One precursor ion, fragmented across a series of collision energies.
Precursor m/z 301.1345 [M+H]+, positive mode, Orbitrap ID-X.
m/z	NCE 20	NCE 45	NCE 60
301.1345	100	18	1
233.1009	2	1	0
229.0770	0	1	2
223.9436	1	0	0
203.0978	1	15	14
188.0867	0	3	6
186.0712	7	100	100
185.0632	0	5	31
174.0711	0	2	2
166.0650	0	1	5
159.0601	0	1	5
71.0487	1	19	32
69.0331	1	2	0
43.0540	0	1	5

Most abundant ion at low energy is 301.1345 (C17H18FN2O2+); at high energy it is 186.0712 (C12H9FN+).
fragments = 203.0978 C12H12FN2+, 186.0712 C12H9FN+, 185.0632 C12H8FN+, 71.0487 C4H7O+
formula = C17H17FN2O2
name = N-{[2-(4-FLUOROPHENYL)PYRIDIN-3-YL]METHYL}OXOLANE-2-CARBOXAMIDE
smiles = O=C(NCc1cccnc1-c1ccc(F)cc1)C1CCCO1
